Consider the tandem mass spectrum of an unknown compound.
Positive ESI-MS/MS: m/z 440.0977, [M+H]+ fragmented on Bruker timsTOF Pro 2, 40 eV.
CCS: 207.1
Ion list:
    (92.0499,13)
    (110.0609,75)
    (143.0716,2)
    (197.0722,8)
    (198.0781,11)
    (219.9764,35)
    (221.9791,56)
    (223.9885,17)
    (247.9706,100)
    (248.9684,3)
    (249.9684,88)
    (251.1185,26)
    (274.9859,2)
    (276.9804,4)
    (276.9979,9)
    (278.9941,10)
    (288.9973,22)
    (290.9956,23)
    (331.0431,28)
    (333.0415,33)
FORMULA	C22H22BrN3O2
SMILES	c1cc2nc(C)cc(C(=O)N3CCC(Oc4ccc(C)cn4)CC3)c2cc1Br
